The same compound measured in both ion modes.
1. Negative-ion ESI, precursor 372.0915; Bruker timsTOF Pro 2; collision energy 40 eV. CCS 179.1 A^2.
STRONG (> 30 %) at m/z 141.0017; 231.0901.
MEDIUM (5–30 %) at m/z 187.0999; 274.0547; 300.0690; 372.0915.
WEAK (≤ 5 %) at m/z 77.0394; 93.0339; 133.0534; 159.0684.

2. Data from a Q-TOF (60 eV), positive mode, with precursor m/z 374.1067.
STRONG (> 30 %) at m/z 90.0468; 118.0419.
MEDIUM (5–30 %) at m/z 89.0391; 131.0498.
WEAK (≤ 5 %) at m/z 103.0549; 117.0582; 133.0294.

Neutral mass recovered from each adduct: 373.0988 from 372.0915 as [M-H]-; 373.0994 from 374.1067 as [M+H]+.
1. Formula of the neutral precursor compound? C19H19NO5S
2. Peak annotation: from the [M+H]+ precursor, 131.0498 C9H7O+, 118.0419 C8H6O+, 103.0549 C8H7+, 90.0468 C7H6+, 89.0391 C7H5+
3. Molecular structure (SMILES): O=C(NC1CC(C(=O)O)C1)c1cccc(CS(=O)(=O)c2ccccc2)c1
4. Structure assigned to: (1s,3s)-3-{3-[(benzenesulfonyl)methyl]benzamido}cyclobutane-1-carboxylic acid
